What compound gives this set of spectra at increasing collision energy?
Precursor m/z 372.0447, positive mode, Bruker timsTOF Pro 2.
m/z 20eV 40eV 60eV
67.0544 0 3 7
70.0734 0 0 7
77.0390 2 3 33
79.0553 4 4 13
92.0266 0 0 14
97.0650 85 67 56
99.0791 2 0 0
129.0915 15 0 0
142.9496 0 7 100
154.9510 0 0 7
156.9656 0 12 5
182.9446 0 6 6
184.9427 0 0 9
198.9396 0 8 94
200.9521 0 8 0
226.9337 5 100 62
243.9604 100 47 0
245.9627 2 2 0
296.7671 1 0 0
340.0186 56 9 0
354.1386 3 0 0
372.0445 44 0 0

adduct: [M+H]+
formula: C15H18BrNO5
name: 3-bromo-5-{[4-(methoxymethyl)oxan-4-yl]carbamoyl}benzoic acid
smiles: C(=O)(NC1(COC)CCOCC1)c1cc(Br)cc(C(=O)O)c1
